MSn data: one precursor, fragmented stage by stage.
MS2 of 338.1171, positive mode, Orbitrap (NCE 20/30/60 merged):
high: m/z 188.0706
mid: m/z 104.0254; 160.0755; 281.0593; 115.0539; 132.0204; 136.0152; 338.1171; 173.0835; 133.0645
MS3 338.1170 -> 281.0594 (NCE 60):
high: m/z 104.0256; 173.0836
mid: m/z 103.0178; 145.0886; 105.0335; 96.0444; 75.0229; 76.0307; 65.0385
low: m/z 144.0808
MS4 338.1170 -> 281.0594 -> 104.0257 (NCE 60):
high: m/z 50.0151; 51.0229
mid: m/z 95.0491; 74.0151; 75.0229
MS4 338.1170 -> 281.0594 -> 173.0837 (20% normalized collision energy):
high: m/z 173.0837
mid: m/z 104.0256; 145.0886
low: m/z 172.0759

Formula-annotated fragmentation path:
C15H20N3O4S+ -(C3H7N)-> C12H13N2O4S+ -(C5H9N2O3S)-> C7H4O+
C15H20N3O4S+ -(C3H7N)-> C12H13N2O4S+ -(CH2NO3S)-> C11H11NO+
1. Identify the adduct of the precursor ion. [M+H]+
2. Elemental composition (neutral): C15H19N3O4S
3. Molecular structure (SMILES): NS(=O)(=O)C1CCN(C(=O)c2ccc(C(=O)NC3CC3)cc2)C1
4. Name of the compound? N-cyclopropyl-4-(3-sulfamoylpyrrolidine-1-carbonyl)benzamide
